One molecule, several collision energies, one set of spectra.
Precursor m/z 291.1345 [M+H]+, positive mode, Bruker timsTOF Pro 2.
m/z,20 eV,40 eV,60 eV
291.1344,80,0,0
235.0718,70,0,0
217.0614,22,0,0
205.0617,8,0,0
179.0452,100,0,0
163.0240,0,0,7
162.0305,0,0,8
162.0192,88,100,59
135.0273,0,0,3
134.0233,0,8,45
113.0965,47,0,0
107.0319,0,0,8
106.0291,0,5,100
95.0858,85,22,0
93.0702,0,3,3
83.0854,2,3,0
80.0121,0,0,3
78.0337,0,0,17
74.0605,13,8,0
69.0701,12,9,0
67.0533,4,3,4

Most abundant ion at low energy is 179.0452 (C8H7N2O3+); at high energy it is 106.0291 (C6H4NO+).
Question: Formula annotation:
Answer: C15H18N2O4
Question: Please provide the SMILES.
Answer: CC1(C)CC(NC(=O)c2cccc3oc(=O)[nH]c23)CCO1
Question: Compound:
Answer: N-(2,2-dimethyloxan-4-yl)-2-oxo-2,3-dihydro-1,3-benzoxazole-4-carboxamide
